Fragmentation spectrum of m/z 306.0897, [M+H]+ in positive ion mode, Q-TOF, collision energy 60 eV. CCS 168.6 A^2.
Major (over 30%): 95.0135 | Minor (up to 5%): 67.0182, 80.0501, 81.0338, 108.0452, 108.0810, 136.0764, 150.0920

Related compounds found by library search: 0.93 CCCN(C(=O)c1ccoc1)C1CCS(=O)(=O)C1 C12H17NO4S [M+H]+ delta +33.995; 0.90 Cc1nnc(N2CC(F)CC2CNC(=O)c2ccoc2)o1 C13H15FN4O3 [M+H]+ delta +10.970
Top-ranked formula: C16H16ClNO3
Major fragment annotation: 136.0764 C8H10NO+; 95.0135 C5H3O2+
SMILES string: O=C(c1ccoc1)N1CCC(Oc2ccccc2Cl)CC1
